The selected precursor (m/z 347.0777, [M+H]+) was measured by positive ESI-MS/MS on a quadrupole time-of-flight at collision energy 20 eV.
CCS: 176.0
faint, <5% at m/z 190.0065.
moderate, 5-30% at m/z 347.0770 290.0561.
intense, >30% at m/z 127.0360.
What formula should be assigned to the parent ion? C16H13F2N4OS+. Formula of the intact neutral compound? C16H12F2N4OS. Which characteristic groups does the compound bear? amide, benzene ring, thiazole, aryl fluoride. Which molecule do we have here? N-[(2,4-difluorophenyl)methyl]-N-methyl-2-(pyrazin-2-yl)-1,3-thiazole-4-carboxamide. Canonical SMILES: CN(Cc1ccc(F)cc1F)C(=O)c1csc(-c2cnccn2)n1.
